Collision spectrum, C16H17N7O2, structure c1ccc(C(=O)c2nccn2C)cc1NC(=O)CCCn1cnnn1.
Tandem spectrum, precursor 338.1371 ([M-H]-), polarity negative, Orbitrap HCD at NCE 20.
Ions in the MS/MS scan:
strong (>30%): 69.020 [CHN4-] 200.082 [C11H10N3O-]
medium (5-30%): 109.040 [C5H5N2O-]
weak (<5%): 310.130 338.136 [C16H16N7O2-]
